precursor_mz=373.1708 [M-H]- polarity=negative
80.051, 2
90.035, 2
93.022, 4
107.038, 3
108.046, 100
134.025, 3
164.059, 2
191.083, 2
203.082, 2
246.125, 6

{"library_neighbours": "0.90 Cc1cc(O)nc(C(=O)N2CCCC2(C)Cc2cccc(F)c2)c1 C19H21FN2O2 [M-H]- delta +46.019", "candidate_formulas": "C19H26N4O2S (+1.1 ppm), C17H33Cl2FO3 (-2.7 ppm), C13H31ClN4O4S (+7.0 ppm), C12H31N4O5PS (+7.5 ppm), C16H27F5N2S (-9.2 ppm); 79 CHNOPSFCl formulas within 10 ppm", "formula": "C19H26N4O2S", "fragments": "246.125 C13H16N3O2-, 134.025 C7H4NO2-, 108.046 C6H6NO-", "smiles": "CCc1nc(CN2CCC(CNC(=O)c3c(C)ccnc3O)CC2)cs1", "name": "N-({1-[(2-ethyl-1,3-thiazol-4-yl)methyl]piperidin-4-yl}methyl)-2-hydroxy-4-methylpyridine-3-carboxamide", "instrument": "Bruker timsTOF Pro 2", "collision_energy": "60 eV", "ccs": "199.9"}
